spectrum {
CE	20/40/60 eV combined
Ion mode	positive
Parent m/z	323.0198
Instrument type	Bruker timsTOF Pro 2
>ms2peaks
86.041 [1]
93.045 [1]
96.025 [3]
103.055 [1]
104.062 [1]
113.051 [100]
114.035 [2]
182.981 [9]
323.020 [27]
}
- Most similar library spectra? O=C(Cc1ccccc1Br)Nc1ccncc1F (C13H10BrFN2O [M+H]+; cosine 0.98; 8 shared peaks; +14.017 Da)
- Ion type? [M+H]+
- Enter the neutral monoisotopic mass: 322.0117
- Best-fit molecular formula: C14H12BrFN2O
- Exercise: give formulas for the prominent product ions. 113.051 C5H6FN2+; 96.025 C5H3FN+
- Compute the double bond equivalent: 9
- What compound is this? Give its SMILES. Cc1ccc(CC(=O)Nc2ccncc2F)cc1Br
